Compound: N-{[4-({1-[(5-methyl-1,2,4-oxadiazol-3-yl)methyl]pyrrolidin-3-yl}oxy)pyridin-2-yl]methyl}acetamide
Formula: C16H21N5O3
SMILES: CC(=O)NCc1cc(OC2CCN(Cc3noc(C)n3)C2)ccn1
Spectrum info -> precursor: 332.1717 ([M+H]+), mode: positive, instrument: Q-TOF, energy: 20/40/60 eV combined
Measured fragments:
LARGE, over 30%: 145.066
MEDIUM, 5 to 30%: 84.081	91.055	113.108	115.055	117.072	120.077	132.080	163.119	175.122	192.145	192.150	192.155	253.095
SMALL, up to 5%: 82.066	108.044	135.082	163.122	255.143
